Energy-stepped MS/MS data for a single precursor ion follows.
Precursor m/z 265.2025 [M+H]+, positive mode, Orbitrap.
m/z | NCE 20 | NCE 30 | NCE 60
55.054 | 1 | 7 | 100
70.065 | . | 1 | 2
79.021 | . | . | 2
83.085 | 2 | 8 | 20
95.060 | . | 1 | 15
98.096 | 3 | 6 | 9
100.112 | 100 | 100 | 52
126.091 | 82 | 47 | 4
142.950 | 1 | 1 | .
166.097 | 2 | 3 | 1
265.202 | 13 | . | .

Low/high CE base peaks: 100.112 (C6H14N+) / 55.054 (C4H7+).
1. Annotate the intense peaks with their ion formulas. 126.091 C7H12NO+, 100.112 C6H14N+, 95.060 C5H7N2+, 83.085 C6H11+, 55.054 C4H7+
2. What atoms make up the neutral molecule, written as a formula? C14H24N4O
3. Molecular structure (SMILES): C1(C)CCCCN1C(=O)NCCCc1cn[nH]c1C
